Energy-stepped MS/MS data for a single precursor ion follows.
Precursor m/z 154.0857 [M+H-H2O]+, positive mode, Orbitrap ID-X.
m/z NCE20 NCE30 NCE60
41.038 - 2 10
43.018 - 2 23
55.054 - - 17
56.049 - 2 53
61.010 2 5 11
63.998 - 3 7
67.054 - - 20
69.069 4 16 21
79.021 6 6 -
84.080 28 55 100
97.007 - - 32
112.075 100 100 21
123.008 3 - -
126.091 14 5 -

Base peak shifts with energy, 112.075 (C6H10NO+) first, then 84.080 (C5H10N+) at the top of the ramp.
Fragments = 126.091 C7H12NO+, 112.075 C6H10NO+, 84.080 C5H10N+, 69.069 C5H9+, 67.054 C5H7+, 56.049 C3H6N+, 55.054 C4H7+, 43.018 C2H3O+
Formula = C8H13NO3
Smiles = CC(=O)N1CCCC(C(=O)O)C1
